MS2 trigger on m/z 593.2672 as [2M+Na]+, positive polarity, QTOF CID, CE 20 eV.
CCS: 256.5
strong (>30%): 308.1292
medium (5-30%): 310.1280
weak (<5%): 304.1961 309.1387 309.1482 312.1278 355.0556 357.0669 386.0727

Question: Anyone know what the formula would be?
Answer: C14H23NO3S
Question: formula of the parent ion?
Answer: C28H46N2NaO6S2+
Question: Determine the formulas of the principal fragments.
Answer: 308.1292 C14H23NNaO3S+
